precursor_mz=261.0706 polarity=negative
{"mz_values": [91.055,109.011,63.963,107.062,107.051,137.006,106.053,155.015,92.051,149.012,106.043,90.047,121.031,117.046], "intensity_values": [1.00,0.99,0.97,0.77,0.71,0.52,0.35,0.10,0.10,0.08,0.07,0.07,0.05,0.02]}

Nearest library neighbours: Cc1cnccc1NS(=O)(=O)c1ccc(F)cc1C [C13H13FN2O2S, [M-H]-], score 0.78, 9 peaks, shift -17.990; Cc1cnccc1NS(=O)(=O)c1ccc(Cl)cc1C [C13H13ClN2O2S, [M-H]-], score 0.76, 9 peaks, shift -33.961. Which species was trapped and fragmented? [M-H]-. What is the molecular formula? C13H14N2O2S. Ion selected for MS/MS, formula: C13H13N2O2S-. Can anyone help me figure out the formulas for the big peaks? 109.011 C6H5S-; 91.055 C7H7-; 63.963 O2S-. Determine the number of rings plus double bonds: 8. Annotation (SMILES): Cc1ccncc1NS(=O)(=O)c1ccccc1C. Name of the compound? 2-methyl-N-(4-methylpyridin-3-yl)benzene-1-sulfonamide. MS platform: Bruker timsTOF Pro 2. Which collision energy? 60 eV. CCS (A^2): 155.9.
